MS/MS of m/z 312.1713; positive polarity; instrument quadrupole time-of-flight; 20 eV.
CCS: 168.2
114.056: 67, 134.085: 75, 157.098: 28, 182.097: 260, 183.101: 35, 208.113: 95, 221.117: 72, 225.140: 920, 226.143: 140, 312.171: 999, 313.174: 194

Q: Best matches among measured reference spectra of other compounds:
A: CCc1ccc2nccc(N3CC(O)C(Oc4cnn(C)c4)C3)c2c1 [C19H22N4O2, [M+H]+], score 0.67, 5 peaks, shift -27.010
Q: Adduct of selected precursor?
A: [M+H]+
Q: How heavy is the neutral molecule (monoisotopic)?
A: 311.1634
Q: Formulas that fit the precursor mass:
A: C15H22FN3O3 (-1.6 ppm), C18H21N3O2 (+2.1 ppm), C13H21F4N3O (+6.3 ppm), C13H19F2N7 (-9.6 ppm); 26 CHNOPSFCl formulas within 10 ppm
Q: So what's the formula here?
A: C18H21N3O2
Q: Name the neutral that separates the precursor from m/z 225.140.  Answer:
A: C3H5NO2
Q: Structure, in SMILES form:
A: O=C1OCCN1CCN1CCn2cccc2C1c1ccccc1
